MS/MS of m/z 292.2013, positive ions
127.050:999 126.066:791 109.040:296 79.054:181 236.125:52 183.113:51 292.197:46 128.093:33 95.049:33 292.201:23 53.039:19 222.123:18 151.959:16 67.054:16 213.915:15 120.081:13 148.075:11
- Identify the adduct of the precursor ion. [M+H]+
- Molecular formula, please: C16H25N3O2
- Which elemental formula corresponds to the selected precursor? C16H26N3O2+
- Assigned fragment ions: 126.066 C5H8N3O+; 109.040 C5H5N2O+; 79.054 C6H7+
- DBE: 6
- What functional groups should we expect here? amide; alcohol; pyrazole
- Tentative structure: CCC(CC)n1nc(C)cc1C(=O)NC1C=CC(CO)C1
- Instrument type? Orbitrap ID-X
- CE: stepped or merged NCE 20/30/60
